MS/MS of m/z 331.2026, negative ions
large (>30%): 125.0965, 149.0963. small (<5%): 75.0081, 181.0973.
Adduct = [M-H]-
Candidate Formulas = C19H28N2O3 (-0.4 ppm), C9H26F2N8O3 (+0.9 ppm), C14H29ClN6O (+2.2 ppm), C16H29FN2O4 (-3.8 ppm), C12H25FN8O2 (+4.3 ppm); 10 CHNOPSFCl formulas within 5 ppm
Formula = C19H28N2O3
Groups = amide; benzene ring
Smiles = C1CCCCC1C(=O)NNC(=O)COc1ccc(C(C)(C)C)cc1
Instrument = Orbitrap ID-X
Collision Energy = 45% (normalized)
